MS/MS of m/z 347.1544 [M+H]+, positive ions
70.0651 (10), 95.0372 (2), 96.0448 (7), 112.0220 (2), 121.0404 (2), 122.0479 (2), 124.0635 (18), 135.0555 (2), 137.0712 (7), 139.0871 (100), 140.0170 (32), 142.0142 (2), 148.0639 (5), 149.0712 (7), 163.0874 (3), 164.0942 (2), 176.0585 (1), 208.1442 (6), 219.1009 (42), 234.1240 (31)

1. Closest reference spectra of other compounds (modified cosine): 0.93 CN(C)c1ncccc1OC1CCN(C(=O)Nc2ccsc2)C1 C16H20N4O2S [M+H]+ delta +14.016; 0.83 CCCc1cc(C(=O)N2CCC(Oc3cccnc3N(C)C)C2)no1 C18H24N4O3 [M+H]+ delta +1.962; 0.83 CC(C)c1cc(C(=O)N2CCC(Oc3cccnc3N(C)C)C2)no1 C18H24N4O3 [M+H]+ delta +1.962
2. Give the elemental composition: C17H22N4O2S
3. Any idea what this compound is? 3-{[2-(dimethylamino)pyridin-3-yl]oxy}-N-(4-methylthiophen-3-yl)pyrrolidine-1-carboxamide
4. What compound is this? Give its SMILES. Cc1cscc1NC(=O)N1CCC(Oc2cccnc2N(C)C)C1
5. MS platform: Bruker timsTOF Pro 2
6. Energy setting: 40 eV
7. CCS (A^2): 176.1
